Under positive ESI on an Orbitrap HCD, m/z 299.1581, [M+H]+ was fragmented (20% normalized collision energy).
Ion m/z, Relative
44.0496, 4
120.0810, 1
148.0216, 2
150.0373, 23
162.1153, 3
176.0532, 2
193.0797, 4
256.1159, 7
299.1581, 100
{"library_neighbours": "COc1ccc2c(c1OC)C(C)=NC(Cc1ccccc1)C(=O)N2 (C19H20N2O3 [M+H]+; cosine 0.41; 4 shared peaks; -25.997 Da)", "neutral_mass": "298.1504", "candidate_formulas": "C13H25F2O3P (-0.4 ppm), C18H22N2S (+1.5 ppm), C17H24ClFO (+2.9 ppm), C16H24FO2P (+3.5 ppm); 13 CHNOPSFCl formulas within 5 ppm", "formula": "C18H22N2S", "fragments": "256.1159 C16H18NS+; 193.0797 C10H13N2S+; 150.0373 C8H8NS+; 44.0496 C2H6N+", "smiles": "Cc1ccc(Sc2ccccc2N2CCNCC2)c(C)c1", "name": "Vortioxetine"}
